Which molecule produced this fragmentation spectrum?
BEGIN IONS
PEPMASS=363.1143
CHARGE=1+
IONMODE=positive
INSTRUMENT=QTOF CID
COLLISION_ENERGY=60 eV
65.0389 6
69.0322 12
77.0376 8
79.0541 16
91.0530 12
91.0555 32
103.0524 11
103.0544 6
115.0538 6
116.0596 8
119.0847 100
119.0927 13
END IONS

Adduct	[M+Na]+
Formula	C19H20N2O2S
Smiles	c1cc(OC)ccc1Cc1nnc(SCc2cc(C)ccc2C)o1
Name	2-{[(2,5-dimethylphenyl)methyl]sulfanyl}-5-[(4-methoxyphenyl)methyl]-1,3,4-oxadiazole
